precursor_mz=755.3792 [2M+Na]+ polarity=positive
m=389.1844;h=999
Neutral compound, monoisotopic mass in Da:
366.1943
From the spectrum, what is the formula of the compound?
C22H26N2O3
Calculated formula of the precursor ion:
C44H52N4NaO6+
Major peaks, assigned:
389.1844 C22H26N2NaO3+
Which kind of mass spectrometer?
Bruker timsTOF Pro 2
CE:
20 eV
Collision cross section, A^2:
276.2
